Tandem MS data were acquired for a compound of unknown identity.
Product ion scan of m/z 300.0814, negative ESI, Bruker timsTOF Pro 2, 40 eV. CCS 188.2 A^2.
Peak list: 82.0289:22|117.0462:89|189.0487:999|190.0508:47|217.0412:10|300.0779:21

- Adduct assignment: [M-H]-
- what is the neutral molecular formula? C15H15N3O2S
- Annotated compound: N-[3-(4-methyl-1,3-thiazol-2-yl)phenyl]-5-oxopyrrolidine-2-carboxamide
- Which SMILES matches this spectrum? O=C1CCC(C(=O)Nc2cccc(-c3nc(C)cs3)c2)N1
